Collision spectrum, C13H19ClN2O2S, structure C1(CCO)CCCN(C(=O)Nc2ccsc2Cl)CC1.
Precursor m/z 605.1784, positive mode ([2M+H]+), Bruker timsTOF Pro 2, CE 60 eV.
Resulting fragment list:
DOMINANT (above 30% of base peak): 109.101 [C8H13+],126.129 [C8H16N+],152.108 [C9H14NO+],170.117 [C9H16NO2+]. INTERMEDIATE (5-30%): 96.080 [C6H10N+],97.101 [C7H13+],140.105.
CCS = 224.9
